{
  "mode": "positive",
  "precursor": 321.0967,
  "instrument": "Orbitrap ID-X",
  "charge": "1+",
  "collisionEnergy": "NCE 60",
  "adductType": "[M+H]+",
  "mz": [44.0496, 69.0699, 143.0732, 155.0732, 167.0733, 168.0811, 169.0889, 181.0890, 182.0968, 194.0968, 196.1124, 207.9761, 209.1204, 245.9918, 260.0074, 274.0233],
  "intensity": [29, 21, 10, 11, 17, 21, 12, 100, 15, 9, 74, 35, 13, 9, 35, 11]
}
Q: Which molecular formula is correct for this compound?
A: C16H21BrN2
Q: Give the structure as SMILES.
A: c12ccc(Br)cc1[nH]c(C(C)(C)C=C)c2CCNC
Q: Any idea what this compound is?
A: desformylflustrabromine
Q: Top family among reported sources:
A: Flustridae
